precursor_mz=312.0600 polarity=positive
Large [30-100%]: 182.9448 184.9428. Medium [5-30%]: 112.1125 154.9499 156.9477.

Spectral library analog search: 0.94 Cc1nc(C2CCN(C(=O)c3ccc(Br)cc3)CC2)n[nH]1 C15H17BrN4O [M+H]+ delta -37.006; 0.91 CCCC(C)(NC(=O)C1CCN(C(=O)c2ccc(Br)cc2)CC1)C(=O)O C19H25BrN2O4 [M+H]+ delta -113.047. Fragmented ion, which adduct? [M+H]+. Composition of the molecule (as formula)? C14H18BrNO2. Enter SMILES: CC(O)C1CCCCN1C(=O)c1ccccc1Br. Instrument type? Bruker timsTOF Pro 2. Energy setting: 40 eV. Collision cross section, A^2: 155.8.
